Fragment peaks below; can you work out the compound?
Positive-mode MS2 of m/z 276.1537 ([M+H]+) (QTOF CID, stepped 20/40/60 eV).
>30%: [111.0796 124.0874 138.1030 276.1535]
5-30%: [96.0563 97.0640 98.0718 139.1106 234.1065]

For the [M+H]+ case the neutral comes to 276.1537 - 1.0073 = 275.1464 Da.
Accurate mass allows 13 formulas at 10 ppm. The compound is C15H21N3S (+2.9 ppm, 7 rings plus double bonds).
Annotated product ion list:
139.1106 C7H13N3+, loss of C8H9S
138.1030 C7H12N3+, loss of C8H10S
124.0874 C6H10N3+, loss of C9H12S
111.0796 C5H9N3+, loss of C10H13S
97.0640 C4H7N3+, loss of C11H15S
Portions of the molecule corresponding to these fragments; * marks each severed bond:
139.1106 *Cc1nnc(C)n1CCC
138.1030 *Cc1nnc(C)n1CCC
124.0874 *c1nnc(C)n1CCC
Matched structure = 3-{[(2,5-dimethylphenyl)sulfanyl]methyl}-5-methyl-4-propyl-4H-1,2,4-triazole, C15H21N3S, CCCn1c(C)nnc1CSc1cc(C)ccc1C
